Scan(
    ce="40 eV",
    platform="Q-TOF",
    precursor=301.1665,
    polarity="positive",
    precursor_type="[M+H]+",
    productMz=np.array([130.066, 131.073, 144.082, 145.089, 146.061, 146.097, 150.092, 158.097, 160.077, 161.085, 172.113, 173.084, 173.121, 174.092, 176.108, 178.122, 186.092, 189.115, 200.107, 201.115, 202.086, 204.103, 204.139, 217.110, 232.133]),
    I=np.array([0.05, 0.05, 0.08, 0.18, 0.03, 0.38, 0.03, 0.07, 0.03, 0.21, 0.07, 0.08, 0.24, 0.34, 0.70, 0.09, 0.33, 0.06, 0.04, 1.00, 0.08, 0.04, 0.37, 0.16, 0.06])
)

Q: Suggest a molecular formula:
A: C16H20N4O2
Q: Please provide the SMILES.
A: n1cnn(C(C)C(=O)N2CCCc3c(C)ccc(OC)c32)c1
